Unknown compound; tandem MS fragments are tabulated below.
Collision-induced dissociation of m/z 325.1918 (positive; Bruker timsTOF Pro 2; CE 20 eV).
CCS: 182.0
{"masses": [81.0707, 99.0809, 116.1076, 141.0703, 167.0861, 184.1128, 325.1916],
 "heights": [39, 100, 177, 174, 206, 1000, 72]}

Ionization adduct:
[M+H]+
Formula:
C20H24N2O2
2D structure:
O=C(NC1CCCOCC1)NC1CC1c1ccc2ccccc2c1
Name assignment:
3-[(1R,2S)-2-(naphthalen-2-yl)cyclopropyl]-1-(oxepan-4-yl)urea
